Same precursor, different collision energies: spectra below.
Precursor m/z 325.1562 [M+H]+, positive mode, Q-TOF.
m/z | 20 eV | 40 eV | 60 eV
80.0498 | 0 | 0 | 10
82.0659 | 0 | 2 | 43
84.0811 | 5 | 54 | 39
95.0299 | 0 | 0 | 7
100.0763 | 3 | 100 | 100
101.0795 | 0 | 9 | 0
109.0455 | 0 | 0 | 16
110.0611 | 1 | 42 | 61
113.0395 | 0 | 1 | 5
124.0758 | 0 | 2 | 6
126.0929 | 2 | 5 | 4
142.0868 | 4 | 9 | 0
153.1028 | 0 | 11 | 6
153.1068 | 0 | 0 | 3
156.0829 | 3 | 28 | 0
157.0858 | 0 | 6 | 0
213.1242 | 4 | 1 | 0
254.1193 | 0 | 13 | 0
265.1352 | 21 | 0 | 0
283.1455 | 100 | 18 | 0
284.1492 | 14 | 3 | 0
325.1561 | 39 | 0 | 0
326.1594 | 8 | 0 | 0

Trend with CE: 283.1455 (C14H20FN2O3+) dominant early, 100.0763 (C5H10NO+) dominant late.
For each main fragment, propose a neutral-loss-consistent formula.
283.1455 C14H20FN2O3+; 265.1352 C14H18FN2O2+; 254.1193 C13H17FNO3+; 156.0829 C8H11FNO+; 153.1028 C8H13N2O+; 109.0455 C7H6F+; 100.0763 C5H10NO+; 84.0811 C5H10N+
Which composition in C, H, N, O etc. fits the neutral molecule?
C16H21FN2O4
Compound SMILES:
CC(=O)N1CCCC(O)(C(=O)NCCOc2cccc(F)c2)C1
Name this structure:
1-acetyl-N-[2-(3-fluorophenoxy)ethyl]-3-hydroxypiperidine-3-carboxamide
